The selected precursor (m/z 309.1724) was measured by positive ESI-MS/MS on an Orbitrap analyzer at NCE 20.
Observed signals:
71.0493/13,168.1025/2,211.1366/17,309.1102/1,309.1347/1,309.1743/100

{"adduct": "[M+H]+", "candidate_formulas": "C15H21FN4O2 (+0.9 ppm), C14H28O5S (-2.0 ppm), C12H22F2N4O3 (-2.8 ppm), C18H20N4O (+4.6 ppm); 10 CHNOPSFCl formulas within 5 ppm", "formula": "C15H21FN4O2", "precursor_ion": "C15H22FN4O2+", "fragments": "71.0493 C4H7O+", "smiles": "O1CCCC1C(=O)N1CCN(c2ncnc(CC)c2F)CC1"}
